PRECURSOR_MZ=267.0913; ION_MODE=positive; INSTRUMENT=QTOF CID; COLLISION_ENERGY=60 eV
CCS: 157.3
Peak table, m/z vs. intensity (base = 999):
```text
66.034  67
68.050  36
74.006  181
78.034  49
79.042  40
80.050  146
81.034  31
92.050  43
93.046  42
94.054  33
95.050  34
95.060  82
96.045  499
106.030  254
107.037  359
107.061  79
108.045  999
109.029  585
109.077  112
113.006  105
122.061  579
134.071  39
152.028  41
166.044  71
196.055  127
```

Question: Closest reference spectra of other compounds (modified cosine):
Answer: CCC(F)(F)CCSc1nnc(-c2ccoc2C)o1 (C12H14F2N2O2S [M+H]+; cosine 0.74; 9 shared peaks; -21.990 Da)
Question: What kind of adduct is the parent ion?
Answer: [M+H]+
Question: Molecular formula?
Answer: C11H14N4O2S
Question: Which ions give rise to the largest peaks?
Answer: 196.055 C8H10N3OS+, 166.044 C7H8N3S+, 74.006 C2H4NS+
Question: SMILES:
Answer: Cc1occc1-c1nnc(SC(C)C(N)=O)n1C
